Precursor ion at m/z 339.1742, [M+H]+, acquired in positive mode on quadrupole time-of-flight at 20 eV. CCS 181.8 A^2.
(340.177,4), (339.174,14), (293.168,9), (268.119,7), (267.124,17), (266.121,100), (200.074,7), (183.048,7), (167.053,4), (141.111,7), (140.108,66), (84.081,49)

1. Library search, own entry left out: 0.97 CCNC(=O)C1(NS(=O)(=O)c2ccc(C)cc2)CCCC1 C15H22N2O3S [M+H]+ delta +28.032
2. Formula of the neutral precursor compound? C17H26N2O3S
3. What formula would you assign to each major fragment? 293.168 C16H25N2OS+, 266.121 C14H20NO2S+, 183.048 C9H11O2S+, 140.108 C8H14NO+, 84.081 C5H10N+
4. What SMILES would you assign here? CCNC(=O)C1(NS(=O)(=O)c2ccc(C(C)C)cc2)CCCC1
